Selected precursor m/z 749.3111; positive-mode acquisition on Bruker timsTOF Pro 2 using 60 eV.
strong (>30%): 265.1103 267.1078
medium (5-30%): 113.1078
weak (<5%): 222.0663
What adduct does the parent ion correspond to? [2M+H]+
Molecular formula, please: C19H23ClN4O2
Main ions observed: 265.1103 C14H18ClN2O+, 113.1078 C6H13N2+
Translate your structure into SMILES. CC(c1nc(C2CC2)no1)N1CCN(C(=O)Cc2ccccc2Cl)CC1
